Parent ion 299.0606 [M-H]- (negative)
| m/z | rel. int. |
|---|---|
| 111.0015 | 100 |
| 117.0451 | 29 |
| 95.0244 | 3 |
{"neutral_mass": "300.0681", "formula": "C14H12N4O2S", "fragments": "117.0451 C7H5N2-", "smiles": "N#Cc1cccc(NC(=O)OCCSc2ncccn2)c1", "instrument": "Orbitrap ID-X", "collision_energy": "NCE 20%"}
